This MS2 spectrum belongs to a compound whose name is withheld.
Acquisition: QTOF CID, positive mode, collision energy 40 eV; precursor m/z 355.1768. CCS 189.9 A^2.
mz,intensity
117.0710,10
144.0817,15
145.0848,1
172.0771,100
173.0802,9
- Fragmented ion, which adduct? [M+H]+
- State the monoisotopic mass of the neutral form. 354.1692
- Annotated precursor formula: C19H23N4O3+
- What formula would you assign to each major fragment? 172.0771 C11H10NO+; 144.0817 C10H10N+
- Which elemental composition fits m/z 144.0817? C10H10N+
- Assign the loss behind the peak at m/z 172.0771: C8H13N3O2
- Provide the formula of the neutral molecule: C19H22N4O3
- How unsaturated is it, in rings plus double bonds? 11
- Groups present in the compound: amide, methoxy, benzene ring, indole, pyrrolidine
- Suggested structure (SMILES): COC1CC(c2nnc(C)o2)N(C(=O)c2cc3c(C)cc(C)cc3[nH]2)C1
